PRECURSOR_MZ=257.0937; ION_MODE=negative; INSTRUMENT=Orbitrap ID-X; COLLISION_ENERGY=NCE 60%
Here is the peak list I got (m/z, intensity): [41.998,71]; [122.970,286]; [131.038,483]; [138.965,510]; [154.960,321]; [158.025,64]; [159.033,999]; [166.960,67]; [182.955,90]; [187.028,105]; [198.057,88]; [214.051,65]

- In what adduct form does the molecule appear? [M-H]-
- Exact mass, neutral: 258.1004
- What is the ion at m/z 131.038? C8H5NO-
- Assigned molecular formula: C14H14N2O3
- Notes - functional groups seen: amide, methoxy, benzene ring, pyridine
- Proposed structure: COc1ccc2[nH]c(=O)c(C(=O)NC3CC3)cc2c1
